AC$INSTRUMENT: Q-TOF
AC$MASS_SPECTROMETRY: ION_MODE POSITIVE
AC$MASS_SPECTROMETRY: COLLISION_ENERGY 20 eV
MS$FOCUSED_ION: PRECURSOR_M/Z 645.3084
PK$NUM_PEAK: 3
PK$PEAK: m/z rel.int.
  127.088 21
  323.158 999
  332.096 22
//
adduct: [2M+H]+
formula: C14H21F3N2O3
fragments: 323.158 C14H22F3N2O3+
name: (1-carbamoylpyrrolidin-2-yl)methyl 3-(trifluoromethyl)cyclohexane-1-carboxylate
smiles: NC(=O)N1CCCC1COC(=O)C1CCCC(C(F)(F)F)C1
